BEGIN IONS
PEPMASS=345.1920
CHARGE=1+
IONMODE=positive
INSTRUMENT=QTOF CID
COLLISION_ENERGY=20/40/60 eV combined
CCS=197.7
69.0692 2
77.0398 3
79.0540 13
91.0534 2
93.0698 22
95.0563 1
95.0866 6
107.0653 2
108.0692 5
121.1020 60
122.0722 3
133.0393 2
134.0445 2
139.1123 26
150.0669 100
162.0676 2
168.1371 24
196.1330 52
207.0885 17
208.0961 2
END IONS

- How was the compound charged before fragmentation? [M+H]+
- Formula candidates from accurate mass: C18H24N4O3 (-0.3 ppm), C13H25ClN8O (+2.1 ppm), C15H30F2O4S (+4.2 ppm); 43 CHNOPSFCl formulas within 10 ppm
- Suggest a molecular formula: C18H24N4O3
- Determine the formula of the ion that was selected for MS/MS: C18H25N4O3+
- Identify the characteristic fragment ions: 77.0398 = phenyl
- Substructure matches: amide, benzene ring, imidazole
- Suggested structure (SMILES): C(CC1CCCCC1)C(=O)NCC(=O)Nc1ccc2[nH]c(=O)[nH]c2c1
